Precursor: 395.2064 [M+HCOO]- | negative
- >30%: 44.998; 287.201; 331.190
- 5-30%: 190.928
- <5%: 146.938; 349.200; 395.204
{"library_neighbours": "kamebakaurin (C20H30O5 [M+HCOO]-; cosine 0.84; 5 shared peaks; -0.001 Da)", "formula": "C20H30O5", "rdbe": "6", "groups": "lactone; alcohol", "smiles": "C=C1CCC2C(C)(CO)C(O)CCC2(C)C1CC=C1C(=O)OCC1O", "name": "Andrographolide", "main_family": "Acanthaceae", "instrument": "Orbitrap ID-X", "collision_energy": "20% (normalized)"}
